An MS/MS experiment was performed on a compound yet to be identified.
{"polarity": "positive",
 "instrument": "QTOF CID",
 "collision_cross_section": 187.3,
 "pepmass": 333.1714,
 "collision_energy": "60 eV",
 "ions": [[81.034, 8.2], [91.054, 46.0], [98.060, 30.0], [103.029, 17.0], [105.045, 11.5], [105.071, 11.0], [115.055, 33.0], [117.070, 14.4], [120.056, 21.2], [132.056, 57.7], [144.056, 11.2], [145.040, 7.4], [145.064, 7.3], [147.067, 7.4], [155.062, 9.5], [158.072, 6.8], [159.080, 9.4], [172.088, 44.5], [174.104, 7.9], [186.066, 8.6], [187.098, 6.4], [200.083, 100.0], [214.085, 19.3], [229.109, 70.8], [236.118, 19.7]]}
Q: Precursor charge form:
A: [M+H]+
Q: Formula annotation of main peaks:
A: 229.109 C12H13N4O+, 200.083 C11H10N3O+, 172.088 C10H10N3+, 115.055 C9H7+, 91.054 C7H7+
Q: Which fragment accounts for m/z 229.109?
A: C12H13N4O+
Q: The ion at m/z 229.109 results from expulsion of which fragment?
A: C8H8
Q: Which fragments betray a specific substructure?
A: 91.054 = benzyl/tropylium
Q: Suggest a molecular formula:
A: C20H20N4O
Q: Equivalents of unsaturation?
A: 13
Q: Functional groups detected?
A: benzene ring; pyridine; pyrimidine
Q: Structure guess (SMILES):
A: CCc1cc(=O)[nH]c(-c2ccc(N3CCc4ccccc4C3)nc2)n1
